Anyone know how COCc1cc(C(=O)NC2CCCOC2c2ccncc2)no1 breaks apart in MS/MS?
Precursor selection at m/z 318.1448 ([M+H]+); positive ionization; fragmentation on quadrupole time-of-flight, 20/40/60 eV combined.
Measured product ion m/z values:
ABUNDANT: m/z 134.061 [C8H8NO+] / 162.093 [C10H12NO+]
LESS ABUNDANT: m/z 106.066 [C7H8N+] / 318.146 [C16H20N3O4+]
CCS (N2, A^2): 177.9
